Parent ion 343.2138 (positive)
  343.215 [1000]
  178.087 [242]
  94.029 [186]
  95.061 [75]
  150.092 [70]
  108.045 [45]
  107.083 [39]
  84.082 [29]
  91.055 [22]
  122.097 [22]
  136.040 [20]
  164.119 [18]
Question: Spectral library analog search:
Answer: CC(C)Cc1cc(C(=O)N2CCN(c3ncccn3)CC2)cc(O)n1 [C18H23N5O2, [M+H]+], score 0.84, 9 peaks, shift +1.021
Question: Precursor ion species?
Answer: [M+H]+
Question: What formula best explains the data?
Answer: C19H26N4O2
Question: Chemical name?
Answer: 4-{3-[(1-methyl-1H-pyrazol-4-yl)methyl]pyrrolidine-1-carbonyl}-6-(2-methylpropyl)pyridin-2-ol
Question: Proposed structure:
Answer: Cn1cc(CC2CCN(C(=O)c3cc(O)nc(CC(C)C)c3)C2)cn1
Question: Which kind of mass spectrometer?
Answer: Bruker timsTOF Pro 2
Question: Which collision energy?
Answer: stepped 20/40/60 eV
Question: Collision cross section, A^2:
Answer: 183.6
